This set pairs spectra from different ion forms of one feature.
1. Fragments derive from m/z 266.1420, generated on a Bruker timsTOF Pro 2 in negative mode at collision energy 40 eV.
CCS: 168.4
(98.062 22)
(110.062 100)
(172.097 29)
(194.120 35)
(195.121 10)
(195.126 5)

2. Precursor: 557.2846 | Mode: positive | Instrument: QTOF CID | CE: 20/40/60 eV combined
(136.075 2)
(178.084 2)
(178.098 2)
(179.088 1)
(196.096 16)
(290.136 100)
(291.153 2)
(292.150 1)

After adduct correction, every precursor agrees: 267.1493 from 266.1420 as [M-H]-; 267.1477 from 557.2846 as [2M+Na]+.
{"formula": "C14H21NO4", "fragments": "from the [M-H]- precursor, 194.120 C11H16NO2-, 172.097 C8H14NO3-, 110.062 C6H8NO-, 98.062 C5H8NO-", "smiles": "O=C(O)CCN(CC1CCCO1)C(=O)C1CC=CC1"}
